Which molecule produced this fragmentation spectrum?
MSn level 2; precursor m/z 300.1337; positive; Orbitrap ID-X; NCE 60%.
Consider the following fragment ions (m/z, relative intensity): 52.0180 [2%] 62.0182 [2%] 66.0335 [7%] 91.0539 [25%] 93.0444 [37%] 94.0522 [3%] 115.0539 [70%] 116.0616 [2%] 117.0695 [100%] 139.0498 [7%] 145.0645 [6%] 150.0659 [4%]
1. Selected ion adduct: [M+H]+
2. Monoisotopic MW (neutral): 299.1270
3. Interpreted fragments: 117.0695 C9H9+; 115.0539 C9H7+; 93.0444 C5H5N2+; 91.0539 C7H7+; 66.0335 C4H4N+
4. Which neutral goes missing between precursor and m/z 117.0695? C7H9N3O3
5. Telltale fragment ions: 91.0539 = benzyl/tropylium
6. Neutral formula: C16H17N3O3
7. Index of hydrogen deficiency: 10
8. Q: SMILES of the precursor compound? Cc1cc(C(=O)NCC(Cc2ccccc2)C(=O)O)ncn1
